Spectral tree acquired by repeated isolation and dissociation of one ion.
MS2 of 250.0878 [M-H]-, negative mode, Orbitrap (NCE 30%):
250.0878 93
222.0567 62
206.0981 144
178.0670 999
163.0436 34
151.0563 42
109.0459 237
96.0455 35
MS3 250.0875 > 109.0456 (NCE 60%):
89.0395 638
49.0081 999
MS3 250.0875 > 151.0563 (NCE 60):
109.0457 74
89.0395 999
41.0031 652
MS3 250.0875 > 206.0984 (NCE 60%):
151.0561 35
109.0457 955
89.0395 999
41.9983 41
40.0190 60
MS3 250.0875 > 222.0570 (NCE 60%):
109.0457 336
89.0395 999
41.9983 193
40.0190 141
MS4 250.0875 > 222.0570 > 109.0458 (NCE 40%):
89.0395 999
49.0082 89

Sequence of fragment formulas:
C13H13FNO3- -(C6H7NO3)-> C7H6F-
C13H13FNO3- -(CO2)-> C12H13FNO-
C13H13FNO3- -(C2H4)-> C11H9FNO3- -(C4H3NO3)-> C7H6F-
Anyone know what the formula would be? C13H14FNO3. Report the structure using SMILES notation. Cc1cc(F)cc(C(=O)NC2(C(=O)O)CCC2)c1.
